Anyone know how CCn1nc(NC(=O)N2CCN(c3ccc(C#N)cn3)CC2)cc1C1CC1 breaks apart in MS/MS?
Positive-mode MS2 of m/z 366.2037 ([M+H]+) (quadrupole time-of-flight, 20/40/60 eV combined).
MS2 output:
110.035	2
122.035	16
150.067	27
178.098	100
189.114	3
CCS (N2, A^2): 184.9
